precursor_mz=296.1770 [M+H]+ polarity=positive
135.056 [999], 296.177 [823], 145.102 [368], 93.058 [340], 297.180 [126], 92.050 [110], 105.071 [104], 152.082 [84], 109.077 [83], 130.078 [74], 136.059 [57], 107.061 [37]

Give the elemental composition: C18H21N3O. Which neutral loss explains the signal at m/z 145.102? C7H9N3O. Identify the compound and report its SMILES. Cc1ccc2c(c1)C(NC(=O)NCc1cccnc1)C(C)C2. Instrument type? Bruker timsTOF Pro 2. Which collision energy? 20/40/60 eV combined. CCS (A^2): 178.5.
